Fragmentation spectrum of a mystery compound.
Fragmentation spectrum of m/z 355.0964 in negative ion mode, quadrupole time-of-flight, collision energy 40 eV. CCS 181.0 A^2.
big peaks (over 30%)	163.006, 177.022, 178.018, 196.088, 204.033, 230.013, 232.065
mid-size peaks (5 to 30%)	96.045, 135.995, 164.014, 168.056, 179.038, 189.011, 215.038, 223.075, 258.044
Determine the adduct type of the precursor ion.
[M-H]-
From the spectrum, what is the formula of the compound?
C18H17ClN4O2
Assigned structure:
O=C(NCc1ccco1)C1CCCN1c1ncnc2cc(Cl)ccc12
